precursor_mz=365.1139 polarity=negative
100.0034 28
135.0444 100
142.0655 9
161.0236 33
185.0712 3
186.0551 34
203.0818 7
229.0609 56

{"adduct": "[M-H]-", "neutral_mass": "366.1216", "candidate_formulas": "C20H18N2O5 (-1.1 ppm), C14H19N6O4P (+1.7 ppm), C13H15FN8O4 (+3.1 ppm), C15H21F3N2O3S (-3.6 ppm), C11H17F3N8OS (+3.7 ppm); 54 CHNOPSFCl formulas within 5 ppm", "formula": "C20H18N2O5", "precursor_ion": "C20H17N2O5-", "neutral_losses": "C9H6O3 (a caffeoyl unit) to 203.0818", "smiles": "O=C(C=Cc1ccc(O)c(O)c1)NC(Cc1c[nH]c2ccccc12)C(=O)O", "name": "N-Caffeoyltryptophan", "main_family": "Rubiaceae", "instrument": "Orbitrap ID-X", "collision_energy": "NCE 30"}
